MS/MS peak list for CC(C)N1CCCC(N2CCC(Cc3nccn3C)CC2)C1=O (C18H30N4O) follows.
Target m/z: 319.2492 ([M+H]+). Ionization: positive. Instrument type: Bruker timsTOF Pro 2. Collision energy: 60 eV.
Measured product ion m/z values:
67.055, 33 | 70.066, 181 | 80.049, 27 | 81.045, 74 | 82.066, 62 | 95.061, 398 | 96.069, 469 | 109.076, 391 | 112.112, 175 | 119.061, 27 | 120.069, 61 | 121.076, 93 | 133.077, 127 | 134.084, 64 | 135.092, 284 | 136.113, 89 | 147.092, 60 | 148.099, 48 | 149.107, 35 | 163.123, 1000
Collision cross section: 175.9
